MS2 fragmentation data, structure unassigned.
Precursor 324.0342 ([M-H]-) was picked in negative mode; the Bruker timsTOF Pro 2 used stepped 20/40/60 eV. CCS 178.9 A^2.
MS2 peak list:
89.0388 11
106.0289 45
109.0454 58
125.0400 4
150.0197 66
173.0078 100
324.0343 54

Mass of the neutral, [M-H]- basis: 324.0342 + 1.0073 = 325.0415 Da
Of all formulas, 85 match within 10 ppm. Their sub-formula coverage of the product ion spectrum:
C10H11N7O2S2 -0.3 ppm, 100%
C14H12FNO5S -1.7 ppm, 100%
C10H8F5N5S -1.8 ppm, 100%
C12H6F3N5O3 -2.5 ppm, 100%
Fragment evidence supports C14H12FNO5S and C10H11N7O2S2 equally; accepted formula C14H12FNO5S at -1.7 ppm with RDBE 9.
Consistent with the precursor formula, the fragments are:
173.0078 C7H6FO2S-, loss of C7H5NO3
150.0197 C7H4NO3-, loss of C7H7FO2S
109.0454 C7H6F-, loss of C7H5NO5S
106.0289 C6H4NO-, loss of C8H7FO4S
89.0388 C7H5-, loss of C7H6FNO5S
Cleaved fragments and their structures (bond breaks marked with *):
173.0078 *S(=O)(=O)c1cc(C)cc(F)c1
150.0197 *Nc1ccc(C(=O)O)cc1O
109.0454 *c1cc(C)cc(F)c1
106.0289 *Nc1ccc(*)cc1O
The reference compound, Cc1cc(F)cc(S(=O)(=O)Nc2ccc(C(=O)O)cc2O)c1, has the formula C14H12FNO5S.
